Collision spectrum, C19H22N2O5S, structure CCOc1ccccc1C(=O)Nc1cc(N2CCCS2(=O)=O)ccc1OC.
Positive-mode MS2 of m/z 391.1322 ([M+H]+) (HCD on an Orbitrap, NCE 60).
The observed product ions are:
{55.018, 53},{91.054, 88} <C7H7+>,{93.070, 206} <C7H9+>,{103.054, 131} <C8H7+>,{121.029, 666} <C7H5O2+>,{121.065, 999} <C8H9O+>,{131.049, 235} <C9H7O+>,{149.060, 129} <C9H9O2+>
